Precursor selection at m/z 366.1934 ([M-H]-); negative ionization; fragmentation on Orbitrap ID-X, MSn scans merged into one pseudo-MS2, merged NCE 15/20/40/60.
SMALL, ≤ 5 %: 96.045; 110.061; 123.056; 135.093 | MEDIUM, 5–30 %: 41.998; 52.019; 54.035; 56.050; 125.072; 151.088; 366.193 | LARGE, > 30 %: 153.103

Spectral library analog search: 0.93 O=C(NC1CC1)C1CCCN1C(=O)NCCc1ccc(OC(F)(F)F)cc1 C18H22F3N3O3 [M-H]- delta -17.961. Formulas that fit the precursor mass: C20H25N5O2 (-0.4 ppm), C12H29N7O4S (+1.4 ppm), C19H29NO6 (+3.2 ppm), C18H30N3O3P (-4.9 ppm); 17 CHNOPSFCl formulas within 5 ppm. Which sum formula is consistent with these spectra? C20H25N5O2. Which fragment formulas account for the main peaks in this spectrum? 153.103 C8H13N2O-, 151.088 C8H11N2O-, 125.072 C6H9N2O-, 56.050 C3H6N-, 54.035 C3H4N-, 52.019 C3H2N-, 41.998 CNO-. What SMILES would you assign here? O=C(NC1CC1)C1CCCN1C(=O)NCc1cnn(Cc2ccccc2)c1.
